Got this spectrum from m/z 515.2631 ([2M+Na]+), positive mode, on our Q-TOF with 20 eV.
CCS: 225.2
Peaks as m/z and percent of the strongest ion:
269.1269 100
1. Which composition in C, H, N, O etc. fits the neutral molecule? C14H18N2O2
2. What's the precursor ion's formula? C28H36N4NaO4+
3. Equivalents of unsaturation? 7
